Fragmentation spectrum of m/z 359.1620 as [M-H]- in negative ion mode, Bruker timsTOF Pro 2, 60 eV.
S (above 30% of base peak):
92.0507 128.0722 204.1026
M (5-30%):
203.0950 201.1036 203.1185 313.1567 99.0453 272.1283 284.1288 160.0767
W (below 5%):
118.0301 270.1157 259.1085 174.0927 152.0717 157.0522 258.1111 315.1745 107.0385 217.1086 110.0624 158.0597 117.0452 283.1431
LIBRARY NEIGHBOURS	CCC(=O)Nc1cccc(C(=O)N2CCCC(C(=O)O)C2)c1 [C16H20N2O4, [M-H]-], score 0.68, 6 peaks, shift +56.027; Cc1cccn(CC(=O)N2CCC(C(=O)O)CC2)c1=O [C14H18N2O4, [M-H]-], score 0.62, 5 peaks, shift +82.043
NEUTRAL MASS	360.1685
FORMULA	C19H24N2O5
RDBE	9
NAME	1-[4-(oxane-3-amido)benzoyl]piperidine-4-carboxylic acid
SMILES	O=C(c1ccc(NC(=O)C2CCCOC2)cc1)N1CCC(C(=O)O)CC1
